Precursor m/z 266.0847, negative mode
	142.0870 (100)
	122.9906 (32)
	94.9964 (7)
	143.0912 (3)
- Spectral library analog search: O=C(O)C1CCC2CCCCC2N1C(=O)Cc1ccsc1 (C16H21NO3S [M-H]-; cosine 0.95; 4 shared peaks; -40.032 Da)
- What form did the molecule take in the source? [M-H]-
- Exact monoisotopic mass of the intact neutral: 267.0929
- Identify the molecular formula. C13H17NO3S
- Best-matching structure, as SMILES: O=C(O)CCC1CCN(C(=O)Cc2ccsc2)C1
- Instrument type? Bruker timsTOF Pro 2
- CE: 40 eV
- Collision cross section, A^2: 162.4
